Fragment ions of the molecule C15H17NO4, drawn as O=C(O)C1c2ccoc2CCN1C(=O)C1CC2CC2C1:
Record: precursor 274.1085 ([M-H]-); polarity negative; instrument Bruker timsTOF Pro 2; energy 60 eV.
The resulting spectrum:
intense	120.0452 [C7H6NO-], 94.0298 [C5H4NO-], 107.0377 [C6H5NO-], 122.0590
moderate	93.0346 [C6H5O-], 124.0745, 108.0458 [C6H6NO-], 118.0295 [C7H4NO-]
